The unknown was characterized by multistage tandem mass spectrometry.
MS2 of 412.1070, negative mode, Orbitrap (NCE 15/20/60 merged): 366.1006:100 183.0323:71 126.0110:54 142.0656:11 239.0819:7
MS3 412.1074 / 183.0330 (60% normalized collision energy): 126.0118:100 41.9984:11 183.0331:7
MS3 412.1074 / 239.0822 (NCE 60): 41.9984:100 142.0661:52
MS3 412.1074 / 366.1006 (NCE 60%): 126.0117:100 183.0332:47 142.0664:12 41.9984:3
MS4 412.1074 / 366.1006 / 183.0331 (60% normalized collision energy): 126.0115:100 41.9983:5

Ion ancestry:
C21H19ClN3O4-, minus C13H11NO3 gives C8H8ClN2O-
C21H19ClN3O4-, minus C7H8ClNO2 gives C14H11N2O2-
C21H19ClN3O4-, minus CH2O2 gives C20H17ClN3O2-, minus C12H9NO gives C8H8ClN2O-
Adduct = [M+HCOO]-
Formula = C20H18ClN3O2
Name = N-{[(4-chlorophenyl)carbamoyl]methyl}-3-(quinolin-2-yl)propanamide
Smiles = O=C(CCc1ccc2ccccc2n1)NCC(=O)Nc1ccc(Cl)cc1
